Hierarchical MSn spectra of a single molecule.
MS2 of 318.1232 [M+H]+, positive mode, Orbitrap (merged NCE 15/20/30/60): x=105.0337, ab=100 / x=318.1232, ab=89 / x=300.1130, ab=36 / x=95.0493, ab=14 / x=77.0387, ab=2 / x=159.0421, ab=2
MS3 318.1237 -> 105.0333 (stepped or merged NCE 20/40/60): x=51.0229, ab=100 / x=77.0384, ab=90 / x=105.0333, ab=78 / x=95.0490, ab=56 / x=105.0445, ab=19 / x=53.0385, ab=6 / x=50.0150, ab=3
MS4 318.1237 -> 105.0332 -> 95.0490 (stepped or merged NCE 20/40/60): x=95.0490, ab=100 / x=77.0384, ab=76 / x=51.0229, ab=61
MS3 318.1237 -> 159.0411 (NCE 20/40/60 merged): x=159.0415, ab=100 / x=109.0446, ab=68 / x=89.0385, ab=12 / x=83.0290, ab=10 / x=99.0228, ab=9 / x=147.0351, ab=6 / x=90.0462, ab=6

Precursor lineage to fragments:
C19H16N3O2+ -(C12H11N3O)-> C7H5O+
Formula	C19H15N3O2
Smiles	O=C(Nc1cccc(NC(=O)c2ccccc2)n1)c1ccccc1
